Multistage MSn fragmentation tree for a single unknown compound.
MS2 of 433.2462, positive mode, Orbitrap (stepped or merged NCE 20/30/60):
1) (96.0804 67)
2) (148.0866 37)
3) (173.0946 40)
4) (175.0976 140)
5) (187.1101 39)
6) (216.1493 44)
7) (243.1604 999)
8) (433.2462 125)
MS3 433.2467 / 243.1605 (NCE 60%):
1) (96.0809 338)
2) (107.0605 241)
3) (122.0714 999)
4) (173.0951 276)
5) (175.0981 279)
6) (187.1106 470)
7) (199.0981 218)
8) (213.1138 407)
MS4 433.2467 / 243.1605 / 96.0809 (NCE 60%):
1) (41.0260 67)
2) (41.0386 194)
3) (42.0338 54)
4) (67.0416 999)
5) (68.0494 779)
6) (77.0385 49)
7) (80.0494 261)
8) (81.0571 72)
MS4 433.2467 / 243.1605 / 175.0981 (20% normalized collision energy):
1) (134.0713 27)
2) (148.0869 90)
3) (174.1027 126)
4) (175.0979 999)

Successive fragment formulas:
C23H29N8O+, minus C9H10N4O gives C14H19N4+, minus C8H9N3 gives C6H10N+
C23H29N8O+, minus C9H10N4O gives C14H19N4+, minus C5H8 gives C9H11N4+
Ionization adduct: [M+H]+. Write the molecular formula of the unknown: C23H28N8O. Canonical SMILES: Cc1cc(N2CCC(COc3cc(-n4nc(C)cc4C)ncn3)CC2)n2nc(C)cc2n1.
